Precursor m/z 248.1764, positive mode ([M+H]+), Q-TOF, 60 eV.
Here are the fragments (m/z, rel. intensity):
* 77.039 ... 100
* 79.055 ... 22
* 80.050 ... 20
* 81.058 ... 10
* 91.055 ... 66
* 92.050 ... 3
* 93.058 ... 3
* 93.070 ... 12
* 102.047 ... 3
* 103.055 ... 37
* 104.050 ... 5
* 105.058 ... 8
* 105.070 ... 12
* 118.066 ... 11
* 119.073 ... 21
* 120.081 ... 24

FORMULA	C14H21N3O
GROUPS	amide, primary amine, tertiary amine, benzene ring, piperidine
SMILES	NCc1cccc(CN2CCCC(C(N)=O)C2)c1
